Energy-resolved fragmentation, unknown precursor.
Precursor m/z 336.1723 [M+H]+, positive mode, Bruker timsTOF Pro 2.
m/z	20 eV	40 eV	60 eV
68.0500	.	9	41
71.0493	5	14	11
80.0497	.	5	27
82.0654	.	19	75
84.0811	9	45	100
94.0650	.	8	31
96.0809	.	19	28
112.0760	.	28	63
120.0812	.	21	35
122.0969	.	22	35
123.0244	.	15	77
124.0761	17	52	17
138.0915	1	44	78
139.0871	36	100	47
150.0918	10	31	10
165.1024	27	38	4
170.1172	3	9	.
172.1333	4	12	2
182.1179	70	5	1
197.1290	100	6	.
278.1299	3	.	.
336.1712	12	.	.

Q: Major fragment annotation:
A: 172.1333 C9H18NO2+; 139.0871 C7H11N2O+; 138.0915 C8H12NO+; 124.0761 C7H10NO+; 122.0969 C8H12N+; 120.0812 C8H10N+; 112.0760 C6H10NO+; 96.0809 C6H10N+
Q: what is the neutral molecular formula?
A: C17H22FN3O3
Q: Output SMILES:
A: c1cccc(F)c1-c1nnc(C2CCCCN2CC(O)COC)o1
